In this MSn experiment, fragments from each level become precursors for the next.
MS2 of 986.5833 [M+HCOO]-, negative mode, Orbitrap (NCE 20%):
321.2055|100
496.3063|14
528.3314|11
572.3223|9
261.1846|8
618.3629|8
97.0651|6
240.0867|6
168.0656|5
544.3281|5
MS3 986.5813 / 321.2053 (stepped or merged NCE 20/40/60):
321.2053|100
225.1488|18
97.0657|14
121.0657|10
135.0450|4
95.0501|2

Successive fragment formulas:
C54H84NO15-, minus C35H55NO11 gives C19H29O4-
{"formula": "C53H83NO13", "name": "Seco Rapamycin ethyl ester", "smiles": "CCOC(=O)C1CCCCN1C(=O)C(=O)C1(O)OC(CC(OC)C(C)=CC=CC=CC(C)CC(C)C(=O)C(OC)C(O)C(C)=CC(C)C(=O)C=CC(C)CC2CCC(O)C(OC)C2)CCC1C"}
